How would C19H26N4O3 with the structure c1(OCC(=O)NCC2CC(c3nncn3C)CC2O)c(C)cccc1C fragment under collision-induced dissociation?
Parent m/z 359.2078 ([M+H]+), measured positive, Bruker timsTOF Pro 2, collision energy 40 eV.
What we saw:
84.0567	11
97.0646	9
105.0706	11
110.0721	69
123.0798	17
134.0720	9
135.0806	13
137.0849	10
148.0876	43
160.0879	18
161.0945	10
162.1033	100
166.0977	13
177.1155	17
179.1295	12
221.1404	10
